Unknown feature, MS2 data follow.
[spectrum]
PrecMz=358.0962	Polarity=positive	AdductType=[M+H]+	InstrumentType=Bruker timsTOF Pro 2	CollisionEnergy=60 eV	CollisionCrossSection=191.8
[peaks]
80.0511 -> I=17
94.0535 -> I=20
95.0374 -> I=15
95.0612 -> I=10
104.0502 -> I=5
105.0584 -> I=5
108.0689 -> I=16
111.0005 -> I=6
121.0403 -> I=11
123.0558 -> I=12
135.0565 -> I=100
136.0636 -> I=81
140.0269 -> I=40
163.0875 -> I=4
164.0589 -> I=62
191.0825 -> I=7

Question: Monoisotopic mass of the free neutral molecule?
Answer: 357.0880
Question: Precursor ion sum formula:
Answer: C18H17ClN3O3+
Question: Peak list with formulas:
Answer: 140.0269 C7H7ClN+; 123.0558 C6H7N2O+; 121.0403 C6H5N2O+; 111.0005 C6H4Cl+; 108.0689 C6H8N2+; 95.0612 C5H7N2+; 94.0535 C5H6N2+; 80.0511 C5H6N+
Question: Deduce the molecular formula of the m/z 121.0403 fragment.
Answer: C6H5N2O+
Question: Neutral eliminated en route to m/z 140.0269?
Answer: C11H10N2O3
Question: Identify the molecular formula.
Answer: C18H16ClN3O3
Question: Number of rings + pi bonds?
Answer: 12
Question: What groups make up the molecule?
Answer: lactam; aniline nitrogen; benzene ring; aryl chloride
Question: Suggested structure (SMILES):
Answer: C1CC(Nc2ccc3c(c2)OCC(=O)N3)C(=O)N1c1cccc(Cl)c1
